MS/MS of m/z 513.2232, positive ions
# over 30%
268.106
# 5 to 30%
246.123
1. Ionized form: [2M+Na]+
2. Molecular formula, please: C13H15N3O2
3. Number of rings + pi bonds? 8
4. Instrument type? Bruker timsTOF Pro 2
5. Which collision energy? 20 eV
6. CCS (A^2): 216.2
